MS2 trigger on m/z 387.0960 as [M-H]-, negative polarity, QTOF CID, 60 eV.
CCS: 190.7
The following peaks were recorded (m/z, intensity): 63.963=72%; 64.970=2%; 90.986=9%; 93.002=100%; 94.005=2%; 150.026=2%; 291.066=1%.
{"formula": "C18H20N4O2S2", "smiles": "CCS(=O)(=O)C1CN(c2nc(-c3cccnc3)nc3sc(C)c(C)c23)C1", "name": "3-{4-[3-(ethanesulfonyl)azetidin-1-yl]-5,6-dimethylthieno[2,3-d]pyrimidin-2-yl}pyridine"}
